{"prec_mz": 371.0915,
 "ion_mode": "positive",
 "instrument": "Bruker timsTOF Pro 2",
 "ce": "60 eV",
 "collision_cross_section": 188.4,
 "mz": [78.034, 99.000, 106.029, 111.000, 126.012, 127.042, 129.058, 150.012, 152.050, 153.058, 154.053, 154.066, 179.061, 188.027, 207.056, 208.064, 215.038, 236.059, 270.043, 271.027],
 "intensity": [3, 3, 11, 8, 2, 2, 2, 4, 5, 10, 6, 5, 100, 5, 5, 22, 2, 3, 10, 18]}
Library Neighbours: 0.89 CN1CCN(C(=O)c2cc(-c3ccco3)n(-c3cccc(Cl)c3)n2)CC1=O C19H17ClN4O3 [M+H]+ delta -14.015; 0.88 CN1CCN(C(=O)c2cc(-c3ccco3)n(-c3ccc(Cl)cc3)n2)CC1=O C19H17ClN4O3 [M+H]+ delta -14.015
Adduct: [M+H]+
Formula: C18H15ClN4O3
Fragments: 271.027 C14H8ClN2O2+, 270.043 C14H9ClN3O+, 179.061 C12H7N2+
Rdbe: 13
Smiles: O=C1CN(C(=O)c2cc(-c3ccco3)n(-c3cccc(Cl)c3)n2)CCN1
Name: 4-[1-(3-chlorophenyl)-5-(furan-2-yl)-1H-pyrazole-3-carbonyl]piperazin-2-one
